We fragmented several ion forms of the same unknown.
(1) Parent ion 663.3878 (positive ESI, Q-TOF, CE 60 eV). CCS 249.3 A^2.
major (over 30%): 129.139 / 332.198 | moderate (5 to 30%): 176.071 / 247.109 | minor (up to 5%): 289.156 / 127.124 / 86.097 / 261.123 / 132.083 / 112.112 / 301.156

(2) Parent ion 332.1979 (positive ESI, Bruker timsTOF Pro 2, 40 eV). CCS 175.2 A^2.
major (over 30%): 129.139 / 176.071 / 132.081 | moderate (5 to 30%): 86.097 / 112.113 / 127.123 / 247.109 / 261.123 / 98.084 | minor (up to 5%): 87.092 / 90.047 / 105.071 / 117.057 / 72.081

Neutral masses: 331.1903 from 663.3878 as [2M+H]+; 331.1906 from 332.1979 as [M+H]+.
{"formula": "C18H25N3O3", "fragments": "from the [M+H]+ precursor, 176.071 C10H10NO2+; 132.081 C9H10N+; 129.139 C7H17N2+; 112.113 C7H14N+; 86.097 C5H12N+", "name": "3-{4-[2-(2-ethyl-4-methylpiperazin-1-yl)-2-oxoethyl]phenyl}-1,3-oxazolidin-2-one", "smiles": "CCC1CN(C)CCN1C(=O)Cc1ccc(N2CCOC2=O)cc1"}
